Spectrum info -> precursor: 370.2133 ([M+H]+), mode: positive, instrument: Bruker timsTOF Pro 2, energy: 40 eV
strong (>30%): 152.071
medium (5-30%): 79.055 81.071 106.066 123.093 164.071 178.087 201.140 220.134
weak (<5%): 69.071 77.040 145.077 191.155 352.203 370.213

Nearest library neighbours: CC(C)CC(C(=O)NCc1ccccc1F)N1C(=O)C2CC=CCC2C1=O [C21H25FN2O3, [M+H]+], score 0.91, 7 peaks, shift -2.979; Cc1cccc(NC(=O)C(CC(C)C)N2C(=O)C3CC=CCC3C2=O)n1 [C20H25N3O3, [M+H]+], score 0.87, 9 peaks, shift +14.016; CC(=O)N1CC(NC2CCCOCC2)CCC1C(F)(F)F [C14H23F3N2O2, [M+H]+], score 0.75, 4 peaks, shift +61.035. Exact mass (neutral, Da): 369.2052. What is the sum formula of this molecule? C21H27N3O3. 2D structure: Cc1cccnc1CNC(=O)C(CC(C)C)N1C(=O)C2CC=CCC2C1=O.
